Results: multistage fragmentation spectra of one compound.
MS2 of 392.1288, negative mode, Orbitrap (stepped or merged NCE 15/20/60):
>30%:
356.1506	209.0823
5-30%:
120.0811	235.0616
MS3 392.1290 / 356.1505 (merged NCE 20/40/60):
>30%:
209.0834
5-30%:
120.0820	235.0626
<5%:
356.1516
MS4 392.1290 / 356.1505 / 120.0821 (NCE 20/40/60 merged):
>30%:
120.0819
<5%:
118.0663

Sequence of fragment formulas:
C21H19ClN5O-, minus ClH gives C21H18N5O-, minus C13H8N4O gives C8H10N-
adduct: [M+Cl]-
formula: C21H19N5O
smiles: c1ccn2c(NC(=O)Nc3ccc(C)c(C)c3)c(-c3ccncc3)nc2c1
name: 1-(3,4-DIMETHYLPHENYL)-3-[2-(PYRIDIN-4-YL)IMIDAZO[1,2-A]PYRIDIN-3-YL]UREA
